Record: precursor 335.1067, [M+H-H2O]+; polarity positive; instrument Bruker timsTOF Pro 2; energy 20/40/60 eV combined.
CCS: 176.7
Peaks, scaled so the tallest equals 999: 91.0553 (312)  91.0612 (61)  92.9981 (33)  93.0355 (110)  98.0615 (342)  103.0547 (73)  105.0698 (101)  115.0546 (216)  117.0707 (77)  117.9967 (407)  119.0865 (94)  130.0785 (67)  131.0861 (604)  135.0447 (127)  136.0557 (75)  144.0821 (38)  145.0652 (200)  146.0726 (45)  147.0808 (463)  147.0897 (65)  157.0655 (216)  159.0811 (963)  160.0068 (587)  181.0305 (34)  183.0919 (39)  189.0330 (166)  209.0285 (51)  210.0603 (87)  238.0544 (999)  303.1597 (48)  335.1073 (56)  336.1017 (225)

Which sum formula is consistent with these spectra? C16H20N2O5S
Structural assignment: Cc1ccc(CC(CNS(=O)(=O)c2c(C)noc2C)C(=O)O)cc1
